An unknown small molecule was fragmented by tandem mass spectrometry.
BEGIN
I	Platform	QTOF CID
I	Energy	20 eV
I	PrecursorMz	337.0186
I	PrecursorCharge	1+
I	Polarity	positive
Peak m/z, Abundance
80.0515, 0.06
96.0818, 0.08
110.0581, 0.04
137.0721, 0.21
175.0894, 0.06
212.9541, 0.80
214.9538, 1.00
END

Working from [M+H]+: M = 337.0186 - 1.0073 = 336.0113 Da.
The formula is C14H13BrN2O3 (+1.1 ppm, RDBE 9).
Interpreting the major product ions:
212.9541 C8H6BrO2+, loss of C6H8N2O
137.0721 C7H9N2O+, loss of C7H5BrO2
110.0581 C6H8NO+, loss of C8H6BrNO2
96.0818 C6H10N+, loss of C8H4BrNO3
Substructures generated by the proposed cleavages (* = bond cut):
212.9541 *Cc1cc(Br)c2c(c1)OCO2
137.0721 *CNC(=O)C1(C#N)CCC1
110.0581 *C(=O)C1(C#N)CCC1
Taken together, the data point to N#CC1(C(=O)NCc2cc(Br)c3c(c2)OCO3)CCC1 (C14H13BrN2O3).
